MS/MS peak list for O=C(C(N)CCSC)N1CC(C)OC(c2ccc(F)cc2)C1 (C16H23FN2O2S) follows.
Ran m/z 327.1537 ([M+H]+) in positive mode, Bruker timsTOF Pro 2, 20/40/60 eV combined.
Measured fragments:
{86.060/52,103.055/97,104.053/999,109.045/101,123.061/138,136.057/57,138.071/56,178.103/320,196.114/669,224.109/112,279.151/379,327.153/281}
